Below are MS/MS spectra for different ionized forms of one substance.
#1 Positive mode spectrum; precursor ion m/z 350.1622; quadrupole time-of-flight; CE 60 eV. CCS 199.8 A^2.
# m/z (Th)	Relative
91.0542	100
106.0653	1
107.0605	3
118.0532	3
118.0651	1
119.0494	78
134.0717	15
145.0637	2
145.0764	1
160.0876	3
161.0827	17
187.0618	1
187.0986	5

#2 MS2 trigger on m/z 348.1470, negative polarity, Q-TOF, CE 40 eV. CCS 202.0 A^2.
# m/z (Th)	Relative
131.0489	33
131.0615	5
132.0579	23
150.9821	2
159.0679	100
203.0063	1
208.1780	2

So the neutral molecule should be 349.1549 from 350.1622 as [M+H]+, 349.1543 from 348.1470 as [M-H]-.
- Neutral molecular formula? C19H19N5O2
- List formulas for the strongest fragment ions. from the [M+H]+ precursor, 187.0986 C10H11N4+; 161.0827 C8H9N4+; 119.0494 C8H7O+; 91.0542 C7H7+
- Library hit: 2-[(3-methylphenyl)formamido]-N-[4-(4H-1,2,4-triazol-3-yl)phenyl]propanamide
- Structure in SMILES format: Cc1cccc(C(=O)NC(C)C(=O)Nc2ccc(-c3nnc[nH]3)cc2)c1
